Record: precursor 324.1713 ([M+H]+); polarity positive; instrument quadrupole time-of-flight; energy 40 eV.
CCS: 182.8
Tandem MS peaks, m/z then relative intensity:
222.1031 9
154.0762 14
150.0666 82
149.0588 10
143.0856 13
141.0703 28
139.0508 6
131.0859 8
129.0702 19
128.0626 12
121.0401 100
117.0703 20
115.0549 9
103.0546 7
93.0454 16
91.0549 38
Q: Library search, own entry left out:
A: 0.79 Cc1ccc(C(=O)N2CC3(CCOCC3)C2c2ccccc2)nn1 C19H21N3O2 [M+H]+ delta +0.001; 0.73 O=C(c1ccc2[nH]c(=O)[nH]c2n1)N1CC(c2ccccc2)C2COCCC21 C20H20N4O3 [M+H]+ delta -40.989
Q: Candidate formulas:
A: C12H21N9S (-0.1 ppm), C13H27Cl2N5 (-1.0 ppm), C19H21N3O2 (+2.0 ppm), C9H22FN9OS (-3.7 ppm), C13H23F2N3O4 (-5.1 ppm); 28 CHNOPSFCl formulas within 10 ppm
Q: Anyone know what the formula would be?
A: C19H21N3O2
Q: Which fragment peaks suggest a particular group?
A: 91.0549 = benzyl/tropylium
Q: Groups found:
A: amide, benzene ring, pyrrolidine
Q: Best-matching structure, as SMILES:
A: n1nc(C)ccc1C(=O)N1CC(c2ccccc2)C2COCCC21
